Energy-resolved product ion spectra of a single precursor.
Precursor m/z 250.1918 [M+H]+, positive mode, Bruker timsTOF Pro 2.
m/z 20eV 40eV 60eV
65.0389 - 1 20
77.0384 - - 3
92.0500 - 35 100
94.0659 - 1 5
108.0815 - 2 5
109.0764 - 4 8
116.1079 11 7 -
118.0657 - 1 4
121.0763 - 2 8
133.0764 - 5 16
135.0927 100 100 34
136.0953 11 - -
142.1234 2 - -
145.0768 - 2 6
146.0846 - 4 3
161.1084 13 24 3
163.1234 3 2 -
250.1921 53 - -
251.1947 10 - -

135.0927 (C8H11N2+) is most intense at low collision energy but is overtaken by 92.0500 (C6H6N+) at high collision energy.
Identify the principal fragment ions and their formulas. 161.1084 C10H13N2+, 135.0927 C8H11N2+, 133.0764 C8H9N2+, 116.1079 C6H14NO+, 92.0500 C6H6N+, 65.0389 C5H5+
What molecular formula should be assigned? C14H23N3O
Canonical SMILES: CCC(CO)N1CCN(c2cccc(C)n2)CC1
